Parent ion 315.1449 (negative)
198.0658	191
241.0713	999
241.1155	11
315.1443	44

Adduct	[M-H]-
Candidate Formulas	C16H28O2S2 (-2.8 ppm), C12H16N10O (+4.2 ppm), C16H20N4O3 (-4.3 ppm); 21 CHNOPSFCl formulas within 5 ppm
Formula	C16H20N4O3
Smiles	O(C(=O)NC1C(=O)Nc2ccc(C#N)cc2NC1C)C(C)(C)C
Instrument	Orbitrap ID-X
Collision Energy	NCE 15%
